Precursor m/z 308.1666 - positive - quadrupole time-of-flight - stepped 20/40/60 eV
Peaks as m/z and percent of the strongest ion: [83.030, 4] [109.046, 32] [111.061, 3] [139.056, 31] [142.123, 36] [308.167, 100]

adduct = [M+H]+
neutral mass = 307.1584
precursor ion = C17H23FNO3+
fragments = 142.123 C8H16NO+, 139.056 C8H8FO+, 111.061 C7H8F+, 109.046 C7H6F+, 83.030 C5H4F+
diagnostic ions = 109.046 = fluorobenzyl
formula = C17H22FNO3
rdbe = 7
groups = amide; methoxy; benzene ring; pyrrolidine; aryl fluoride
smiles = COc1ccc(F)cc1CC(=O)N1CCC2(CCCOC2)C1
